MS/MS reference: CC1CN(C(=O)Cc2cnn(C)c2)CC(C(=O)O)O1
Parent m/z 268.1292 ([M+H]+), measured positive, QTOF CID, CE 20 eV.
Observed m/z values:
{"productMz": [268.1291,222.1224,146.0817,123.0559,100.0760,95.0607,72.0814], "height": [100,8,61,15,16,50,2], "annotation": ["C12H18N3O4+","C11H16N3O2+","C6H12NO3+","C6H7N2O+","C5H10NO+","C5H7N2+","C4H10N+"]}
CCS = 160.2
